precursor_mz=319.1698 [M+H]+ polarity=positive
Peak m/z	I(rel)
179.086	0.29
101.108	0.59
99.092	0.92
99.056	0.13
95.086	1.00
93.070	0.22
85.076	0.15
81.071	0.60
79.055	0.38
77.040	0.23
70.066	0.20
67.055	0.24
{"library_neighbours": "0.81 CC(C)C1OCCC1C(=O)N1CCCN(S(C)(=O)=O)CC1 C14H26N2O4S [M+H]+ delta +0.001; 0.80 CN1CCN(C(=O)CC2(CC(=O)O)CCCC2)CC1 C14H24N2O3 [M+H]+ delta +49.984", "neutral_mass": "318.1613", "formula": "C14H26N2O4S", "fragments": "101.108 C5H13N2+, 99.092 C5H11N2+, 95.086 C7H11+, 93.070 C7H9+, 81.071 C6H9+, 79.055 C6H7+, 77.040 C6H5+, 67.055 C5H7+", "rdbe": "3", "smiles": "S(C)(=O)(=O)N1CCCN(C(=O)CC2CCCCC2O)CC1", "instrument": "Bruker timsTOF Pro 2", "collision_energy": "60 eV", "ccs": "167.7"}
